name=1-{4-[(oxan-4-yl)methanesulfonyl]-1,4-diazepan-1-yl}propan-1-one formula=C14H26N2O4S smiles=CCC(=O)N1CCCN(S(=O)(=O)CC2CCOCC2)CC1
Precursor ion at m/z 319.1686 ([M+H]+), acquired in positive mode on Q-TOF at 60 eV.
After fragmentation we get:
strong (>30%): 79.055 [C6H7+] 81.070 [C6H9+] 99.081 [C6H11O+] 99.092 [C5H11N2+]
medium (5-30%): 68.050 [C4H6N+] 69.071 [C5H9+] 70.066 [C4H8N+] 77.039 82.066 [C5H8N+] 85.077 [C4H9N2+] 97.011 98.084 [C5H10N2+] 101.108 [C5H13N2+] 141.022
weak (<5%): 84.081 [C5H10N+] 124.022
CCS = 173.5
